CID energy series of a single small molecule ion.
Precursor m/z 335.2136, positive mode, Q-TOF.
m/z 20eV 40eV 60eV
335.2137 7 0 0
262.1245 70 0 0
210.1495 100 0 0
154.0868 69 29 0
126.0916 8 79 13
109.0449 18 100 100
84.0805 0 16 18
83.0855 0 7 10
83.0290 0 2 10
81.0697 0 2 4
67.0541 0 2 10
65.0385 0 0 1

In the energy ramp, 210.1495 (C12H20NO2+) starts as the base peak and 109.0449 (C7H6F+) ends as it.
State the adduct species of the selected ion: [M+H]+
What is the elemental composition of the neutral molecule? C19H27FN2O2
Structure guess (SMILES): CC(C)(C)NC(=O)CC1(C(=O)NCc2ccc(F)cc2)CCCC1
Can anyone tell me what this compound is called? 1-[(tert-butylcarbamoyl)methyl]-N-[(4-fluorophenyl)methyl]cyclopentane-1-carboxamide
